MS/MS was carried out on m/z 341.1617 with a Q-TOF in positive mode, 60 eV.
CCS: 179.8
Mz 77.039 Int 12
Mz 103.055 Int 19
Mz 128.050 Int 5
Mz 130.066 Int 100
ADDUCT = [M+H]+
CANDIDATE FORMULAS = C12H26Cl2N6O (-0.3 ppm), C15H27ClF2N2S (-2.1 ppm), C18H20N4O3 (+2.6 ppm), C11H17FN10O2 (+7.1 ppm), C18H23ClF2N2 (+7.8 ppm); 48 CHNOPSFCl formulas within 10 ppm
FORMULA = C18H20N4O3
PRECURSOR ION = C18H21N4O3+
FRAGMENTS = 130.066 C9H8N+; 128.050 C9H6N+; 77.039 C6H5+
SMILES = COC1CC(c2nc(C)no2)N(C(=O)Cn2ccc3ccccc32)C1
